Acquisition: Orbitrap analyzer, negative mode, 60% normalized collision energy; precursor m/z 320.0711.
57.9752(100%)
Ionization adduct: [M-H]-
Neutral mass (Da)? 321.0783
What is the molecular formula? C14H15N3O4S
Ring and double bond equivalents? 9
Structure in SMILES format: COc1ccc(OC)c(-c2cc(=O)[nH]c(=S)n2CC(N)=O)c1
